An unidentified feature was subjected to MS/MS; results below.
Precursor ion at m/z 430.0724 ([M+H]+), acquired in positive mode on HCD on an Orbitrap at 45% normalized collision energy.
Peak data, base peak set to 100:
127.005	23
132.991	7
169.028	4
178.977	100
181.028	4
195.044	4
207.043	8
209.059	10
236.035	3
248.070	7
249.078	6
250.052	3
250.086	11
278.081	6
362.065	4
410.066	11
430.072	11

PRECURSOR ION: C17H16ClF3N5OS+
FRAGMENTS: 410.066 C17H15ClF2N5OS+; 250.086 C11H13ClN5+; 248.070 C11H11ClN5+; 209.059 C9H10ClN4+; 207.043 C9H8ClN4+; 195.044 C8H8ClN4+; 181.028 C7H6ClN4+; 178.977 C6H2F3OS+
NEUTRAL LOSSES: FH (hydrogen fluoride) to 410.066
FORMULA: C17H15ClF3N5OS
RDBE: 11
GROUPS: amide; aniline nitrogen; pyridine; thiophene; trifluoromethyl; aryl chloride
NAME: 1-{6-CHLORO-[1,2,4]TRIAZOLO[4,3-A]PYRIDIN-3-YL}-4-[5-(TRIFLUOROMETHYL)THIOPHENE-2-CARBONYL]-1,4-DIAZEPANE
SMILES: O=C(c1ccc(C(F)(F)F)s1)N1CCCN(c2nnc3ccc(Cl)cn23)CC1
